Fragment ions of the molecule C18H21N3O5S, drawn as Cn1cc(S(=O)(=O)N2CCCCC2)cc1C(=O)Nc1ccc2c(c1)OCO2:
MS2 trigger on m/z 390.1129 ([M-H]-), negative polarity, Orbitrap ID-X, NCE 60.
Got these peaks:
- 5-30%: 81.022 / 94.030 / 132.009 / 213.068
- 30-100%: 63.962 / 64.970 / 134.025 / 141.997 / 143.005 / 144.012 / 148.044 / 227.086
